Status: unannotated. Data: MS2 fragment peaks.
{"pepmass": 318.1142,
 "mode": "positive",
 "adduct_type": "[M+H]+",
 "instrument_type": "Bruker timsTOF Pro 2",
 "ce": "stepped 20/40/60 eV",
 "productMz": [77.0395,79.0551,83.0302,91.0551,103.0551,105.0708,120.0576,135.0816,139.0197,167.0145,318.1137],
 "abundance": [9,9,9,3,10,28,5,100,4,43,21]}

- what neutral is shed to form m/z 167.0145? C9H13NO
- Candidate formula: C17H16FNO4
- What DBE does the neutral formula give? 10
- SMILES: COc1ccccc1CCNC(=O)c1ccc(C(=O)O)cc1F
